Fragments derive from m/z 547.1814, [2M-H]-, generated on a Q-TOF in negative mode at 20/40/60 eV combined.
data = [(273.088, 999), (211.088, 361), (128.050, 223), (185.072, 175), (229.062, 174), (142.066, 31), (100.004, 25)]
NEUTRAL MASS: 274.0954
PRECURSOR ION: C28H27N4O8-
FRAGMENTS: 273.088 C14H13N2O4-, 229.062 C12H9N2O3-, 211.088 C13H11N2O-, 185.072 C11H9N2O-, 128.050 C9H6N-
FORMULA: C14H14N2O4
RDBE: 9
GROUPS: carboxylic acid; amide; alcohol; benzene ring; pyridine
SMILES: C(=O)(O)C(NC(=O)c1cccc2cccnc12)C(C)O
NAME: (2R,3S)-3-hydroxy-2-[(quinolin-8-yl)formamido]butanoic acid
